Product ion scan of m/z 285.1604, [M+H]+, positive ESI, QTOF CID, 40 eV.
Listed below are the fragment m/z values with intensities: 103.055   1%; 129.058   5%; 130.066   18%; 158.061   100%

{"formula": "C17H20N2O2", "smiles": "CC1CC(CO)CCN1C(=O)c1cccc2ncccc12"}
